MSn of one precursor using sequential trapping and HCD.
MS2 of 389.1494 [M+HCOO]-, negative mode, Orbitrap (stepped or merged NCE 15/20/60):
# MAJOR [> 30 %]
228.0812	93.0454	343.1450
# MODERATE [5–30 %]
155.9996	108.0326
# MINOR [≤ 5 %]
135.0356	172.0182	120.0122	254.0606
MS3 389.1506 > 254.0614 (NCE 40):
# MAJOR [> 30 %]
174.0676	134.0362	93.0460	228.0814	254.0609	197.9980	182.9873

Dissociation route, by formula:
C15H25N4O6S- -(C5H13NO3)-> C10H12N3O3S-
Formula: C14H24N4O4S
Smiles: CCC(CO)NC(=O)Nc1ccc(S(=O)(=O)NC(C)(C)C)cn1
Name: 1-[5-(tert-butylsulfamoyl)pyridin-2-yl]-3-[(2R)-1-hydroxybutan-2-yl]urea
